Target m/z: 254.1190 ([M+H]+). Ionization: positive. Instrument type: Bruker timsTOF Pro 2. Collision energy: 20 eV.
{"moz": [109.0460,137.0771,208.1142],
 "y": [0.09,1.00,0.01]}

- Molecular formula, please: C13H16FNO3
- What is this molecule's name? (2S)-2-[2-(2-fluorophenyl)-2-methylpropanamido]propanoic acid
- Structure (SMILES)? CC(NC(=O)C(C)(C)c1ccccc1F)C(=O)O
